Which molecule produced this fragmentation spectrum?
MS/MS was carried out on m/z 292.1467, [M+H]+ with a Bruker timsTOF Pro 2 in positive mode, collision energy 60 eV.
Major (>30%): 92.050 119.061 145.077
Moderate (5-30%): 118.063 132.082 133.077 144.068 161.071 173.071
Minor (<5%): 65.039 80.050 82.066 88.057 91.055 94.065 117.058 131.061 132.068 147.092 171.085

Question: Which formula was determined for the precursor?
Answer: C15H19FN3O2+
Question: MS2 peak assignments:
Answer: 173.071 C10H9N2O+, 161.071 C9H9N2O+, 145.077 C9H9N2+, 132.082 C6H11FNO+, 119.061 C7H7N2+
Question: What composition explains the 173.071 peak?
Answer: C10H9N2O+
Question: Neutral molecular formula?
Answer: C15H18FN3O2
Question: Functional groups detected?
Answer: alcohol, tertiary amine, pyridine, pyrrolidine, pyrimidine
Question: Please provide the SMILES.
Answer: Cc1cccn2c(=O)cc(CN3CC(F)CC3CO)nc12
